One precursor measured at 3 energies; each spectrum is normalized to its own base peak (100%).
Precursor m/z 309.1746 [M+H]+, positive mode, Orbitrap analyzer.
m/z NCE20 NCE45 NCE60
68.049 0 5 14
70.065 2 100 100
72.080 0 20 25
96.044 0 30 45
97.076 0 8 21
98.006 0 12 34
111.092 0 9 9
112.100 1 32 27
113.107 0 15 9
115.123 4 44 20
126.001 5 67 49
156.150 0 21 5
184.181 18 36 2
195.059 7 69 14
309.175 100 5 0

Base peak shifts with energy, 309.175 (C15H25N4OS+) first, then 70.065 (C4H8N+) at the top of the ramp.
FRAGMENTS	195.059 C9H11N2OS+; 184.181 C10H22N3+; 156.150 C8H18N3+; 126.001 C5H4NOS+; 115.123 C6H15N2+; 113.107 C6H13N2+; 112.100 C6H12N2+; 98.006 C4H4NS+
FORMULA	C15H24N4OS
SMILES	CCN1CCN(C2CCN(C(=O)Cc3cncs3)C2)CC1
NAME	1-[3-(4-ethylpiperazin-1-yl)pyrrolidin-1-yl]-2-(1,3-thiazol-5-yl)ethan-1-one
